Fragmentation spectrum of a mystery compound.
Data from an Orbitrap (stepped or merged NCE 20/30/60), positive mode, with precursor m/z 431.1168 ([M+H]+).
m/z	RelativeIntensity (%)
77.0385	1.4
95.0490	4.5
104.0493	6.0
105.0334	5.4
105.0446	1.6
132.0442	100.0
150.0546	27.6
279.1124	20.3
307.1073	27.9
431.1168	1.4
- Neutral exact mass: 430.1100
- Molecular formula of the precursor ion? C23H19N4O3S+
- Dominant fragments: 279.1124 C17H15N2O2+
- How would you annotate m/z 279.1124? C17H15N2O2+
- Fragment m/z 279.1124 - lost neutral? C6H4N2OS
- Best-fit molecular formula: C23H18N4O3S
- Rings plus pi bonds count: 17
- Functional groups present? benzene ring; thiophene; pyrimidine
- SMILES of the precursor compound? Cc1ccc(C)c(-n2c(=O)c3ccccc3n(Cc3nc(-c4cccs4)no3)c2=O)c1
